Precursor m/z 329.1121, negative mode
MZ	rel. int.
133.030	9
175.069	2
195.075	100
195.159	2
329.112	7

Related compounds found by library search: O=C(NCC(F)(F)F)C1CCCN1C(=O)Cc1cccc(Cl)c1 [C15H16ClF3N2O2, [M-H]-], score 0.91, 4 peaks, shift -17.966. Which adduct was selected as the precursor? [M-H]-. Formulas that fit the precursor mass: C15H17F3N2O3 (+0.8 ppm), C14H28Cl2O2S (+2.0 ppm), C13H19FN4O3S (+9.7 ppm); 65 CHNOPSFCl formulas within 10 ppm. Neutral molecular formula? C15H17F3N2O3. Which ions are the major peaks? 195.075 C7H10F3N2O-, 133.030 C8H5O2-. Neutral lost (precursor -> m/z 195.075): C8H6O2. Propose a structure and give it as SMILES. c1(O)ccccc1CC(=O)N1CCCC1C(=O)NCC(F)(F)F. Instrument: Bruker timsTOF Pro 2. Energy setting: 20 eV. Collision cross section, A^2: 168.0.
